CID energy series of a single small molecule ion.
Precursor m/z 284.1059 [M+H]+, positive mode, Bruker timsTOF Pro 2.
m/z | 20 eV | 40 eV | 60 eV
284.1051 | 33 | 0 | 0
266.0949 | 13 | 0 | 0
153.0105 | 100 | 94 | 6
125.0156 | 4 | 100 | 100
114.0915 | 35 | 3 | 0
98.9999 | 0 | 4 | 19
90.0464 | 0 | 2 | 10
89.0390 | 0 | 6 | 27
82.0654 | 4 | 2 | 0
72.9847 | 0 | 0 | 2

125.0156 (C7H6Cl+) becomes the base peak at high energy, while 153.0105 (C8H6ClO+) holds that role at low energy.
Formula: C14H18ClNO3
Smiles: COC1CC(CO)N(C(=O)c2cc(Cl)ccc2C)C1
